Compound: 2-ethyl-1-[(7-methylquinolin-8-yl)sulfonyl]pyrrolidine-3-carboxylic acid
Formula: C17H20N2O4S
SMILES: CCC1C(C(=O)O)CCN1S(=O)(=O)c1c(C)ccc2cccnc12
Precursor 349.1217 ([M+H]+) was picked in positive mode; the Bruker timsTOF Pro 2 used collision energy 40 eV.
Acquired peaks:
peak_mz: 142.066; 206.027; 158.060; 115.055; 141.057; 114.055; 190.032; 126.092; 188.017
Int.: 1.00; 0.16; 0.10; 0.04; 0.04; 0.03; 0.03; 0.02; 0.02
ann: C10H8N+; C10H8NO2S+; -; -; -; C5H8NO2+; C10H8NOS+; C7H12NO+; C10H6NOS+
CCS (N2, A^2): 172.6
